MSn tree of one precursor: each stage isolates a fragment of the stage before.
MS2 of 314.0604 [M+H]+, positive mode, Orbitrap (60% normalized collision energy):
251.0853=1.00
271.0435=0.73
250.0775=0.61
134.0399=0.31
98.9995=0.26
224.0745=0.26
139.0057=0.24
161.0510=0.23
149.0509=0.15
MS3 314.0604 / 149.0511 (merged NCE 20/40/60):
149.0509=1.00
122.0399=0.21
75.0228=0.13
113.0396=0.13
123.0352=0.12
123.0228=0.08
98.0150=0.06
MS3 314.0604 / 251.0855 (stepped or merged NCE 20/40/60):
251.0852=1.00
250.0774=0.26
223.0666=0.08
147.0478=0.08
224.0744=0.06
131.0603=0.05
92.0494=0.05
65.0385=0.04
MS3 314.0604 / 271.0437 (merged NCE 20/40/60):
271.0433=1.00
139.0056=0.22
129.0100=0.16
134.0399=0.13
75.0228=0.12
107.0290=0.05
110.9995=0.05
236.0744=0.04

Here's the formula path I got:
C15H10ClFN5+, minus HN3 gives C15H9ClFN2+
{"formula": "C15H9ClFN5", "name": "3-[1-(4-chlorophenyl)-1H-tetraazol-5-yl]-5-fluoro-1H-indole", "smiles": "n1(-c2ccc(Cl)cc2)nnnc1-c1c[nH]c2ccc(F)cc12"}
